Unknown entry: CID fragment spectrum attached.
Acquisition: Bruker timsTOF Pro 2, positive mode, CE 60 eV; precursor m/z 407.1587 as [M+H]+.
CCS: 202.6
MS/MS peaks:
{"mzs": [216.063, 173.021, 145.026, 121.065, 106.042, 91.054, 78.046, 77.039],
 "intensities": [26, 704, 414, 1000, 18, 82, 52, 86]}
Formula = C21H21F3N2O3
Smiles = COc1ccc(CC(=O)N2CCN(C(=O)c3ccc(C(F)(F)F)cc3)CC2)cc1
